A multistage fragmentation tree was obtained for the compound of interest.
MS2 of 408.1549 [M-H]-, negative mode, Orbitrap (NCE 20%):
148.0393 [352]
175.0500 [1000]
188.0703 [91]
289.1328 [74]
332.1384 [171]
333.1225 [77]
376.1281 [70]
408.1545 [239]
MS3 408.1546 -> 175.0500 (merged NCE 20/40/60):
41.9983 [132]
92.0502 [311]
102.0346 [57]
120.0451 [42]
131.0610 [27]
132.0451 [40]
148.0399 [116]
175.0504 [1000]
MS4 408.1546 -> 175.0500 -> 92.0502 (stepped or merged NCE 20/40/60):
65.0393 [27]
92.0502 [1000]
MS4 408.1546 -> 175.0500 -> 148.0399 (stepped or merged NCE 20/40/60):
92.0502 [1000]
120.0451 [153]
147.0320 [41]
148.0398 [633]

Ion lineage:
C22H22N3O5- -(C13H15NO3)-> C9H7N2O2- -(C3HNO2)-> C6H6N-
C22H22N3O5- -(C13H15NO3)-> C9H7N2O2- -(CHN)-> C8H6NO2-
FORMULA: C22H23N3O5
CLASS: Amino acids, peptides, and analogues
SMILES: COC(=O)C(Cc1ccccc1)NC(=O)CCC1NC(=O)c2ccccc2NC1=O
